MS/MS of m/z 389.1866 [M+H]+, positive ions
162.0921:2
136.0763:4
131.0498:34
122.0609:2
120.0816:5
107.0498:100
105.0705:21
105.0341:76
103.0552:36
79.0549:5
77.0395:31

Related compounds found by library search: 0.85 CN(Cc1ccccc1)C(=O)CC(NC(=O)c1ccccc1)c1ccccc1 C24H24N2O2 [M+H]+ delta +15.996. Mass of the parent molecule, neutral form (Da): 388.1787. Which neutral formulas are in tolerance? C17H24N8OS (-0.1 ppm), C24H24N2O3 (+1.6 ppm), C13H32N4O5S2 (-5.4 ppm), C16H31ClF2N2O2S (+7.8 ppm), C12H30ClN6O4P (+9.9 ppm); 97 CHNOPSFCl formulas within 10 ppm. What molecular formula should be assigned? C24H24N2O3. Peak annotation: 107.0498 C7H7O+; 105.0341 C7H5O+; 103.0552 C8H7+. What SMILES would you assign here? CN(Cc1ccc(O)cc1)C(=O)CC(NC(=O)c1ccccc1)c1ccccc1. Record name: N-[(4-hydroxyphenyl)methyl]-N-methyl-3-phenyl-3-(phenylformamido)propanamide. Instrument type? Bruker timsTOF Pro 2. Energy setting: 60 eV. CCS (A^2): 198.3.
